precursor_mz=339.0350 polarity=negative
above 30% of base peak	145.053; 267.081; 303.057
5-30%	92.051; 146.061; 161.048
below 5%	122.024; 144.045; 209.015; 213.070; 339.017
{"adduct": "[M+Cl]-", "formula": "C12H17ClN2O3S", "fragments": "303.057 C12H16ClN2O3S-; 267.081 C12H15N2O3S-; 213.070 C9H13N2O2S-; 146.061 C9H8NO-; 144.045 C9H6NO-; 92.051 C6H6N-", "smiles": "CC(C)NS(=O)(=O)c1ccc(NC(=O)C(C)Cl)cc1", "instrument": "Orbitrap ID-X, MSn scans merged into one pseudo-MS2", "collision_energy": "merged NCE 15/20/40/60"}
